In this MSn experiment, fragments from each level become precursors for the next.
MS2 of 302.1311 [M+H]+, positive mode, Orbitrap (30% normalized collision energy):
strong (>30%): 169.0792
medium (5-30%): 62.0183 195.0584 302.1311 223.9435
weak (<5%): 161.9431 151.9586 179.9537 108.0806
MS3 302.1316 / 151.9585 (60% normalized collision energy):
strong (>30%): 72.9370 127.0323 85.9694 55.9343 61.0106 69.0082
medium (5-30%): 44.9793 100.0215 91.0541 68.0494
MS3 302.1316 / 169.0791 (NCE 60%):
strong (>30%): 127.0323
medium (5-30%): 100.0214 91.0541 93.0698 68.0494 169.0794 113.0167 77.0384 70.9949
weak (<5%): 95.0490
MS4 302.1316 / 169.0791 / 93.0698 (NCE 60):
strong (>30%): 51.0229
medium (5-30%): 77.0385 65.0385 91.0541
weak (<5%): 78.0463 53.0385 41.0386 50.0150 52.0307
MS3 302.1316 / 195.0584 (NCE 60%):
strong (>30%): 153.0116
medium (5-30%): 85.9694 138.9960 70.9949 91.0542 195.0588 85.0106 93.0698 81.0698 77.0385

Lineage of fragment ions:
C16H20N3OS+, minus C8H7NO gives C8H13N2S+, minus CH4N2S gives C7H9+
C16H20N3OS+, minus C7H9N gives C9H11N2OS+
formula: C16H19N3OS
smiles: Cc1ccc(NC(=O)Nc2nc3c(s2)CC(C)CC3)cc1
